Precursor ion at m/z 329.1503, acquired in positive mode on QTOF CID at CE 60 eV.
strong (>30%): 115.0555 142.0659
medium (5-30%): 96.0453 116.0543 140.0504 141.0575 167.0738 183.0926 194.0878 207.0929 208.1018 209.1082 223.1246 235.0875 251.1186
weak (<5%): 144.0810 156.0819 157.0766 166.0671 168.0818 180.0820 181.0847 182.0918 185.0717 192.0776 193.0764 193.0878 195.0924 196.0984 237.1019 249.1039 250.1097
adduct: [M+H]+
neutral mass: 328.1423
formula: C18H20N2O4
rdbe: 10
groups: carboxylic acid, methoxy, benzene ring, pyrimidine
smiles: COCc1cccc(C=Cc2nc(C)c(CCC(=O)O)c(=O)[nH]2)c1
name: 3-(2-{2-[3-(methoxymethyl)phenyl]ethenyl}-4-methyl-6-oxo-1,6-dihydropyrimidin-5-yl)propanoic acid
